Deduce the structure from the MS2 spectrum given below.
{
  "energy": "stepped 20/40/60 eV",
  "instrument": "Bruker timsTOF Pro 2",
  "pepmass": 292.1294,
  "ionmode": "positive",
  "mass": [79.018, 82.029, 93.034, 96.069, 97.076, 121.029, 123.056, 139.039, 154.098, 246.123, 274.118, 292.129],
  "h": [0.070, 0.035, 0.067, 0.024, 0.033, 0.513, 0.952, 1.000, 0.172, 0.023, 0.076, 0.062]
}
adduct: [M+H]+
formula: C14H17N3O4
smiles: Cc1nn(C)cc1C(=O)N(C)Cc1cc(C(=O)O)c(C)o1
name: 5-{[1-(1,3-dimethyl-1H-pyrazol-4-yl)-N-methylformamido]methyl}-2-methylfuran-3-carboxylic acid
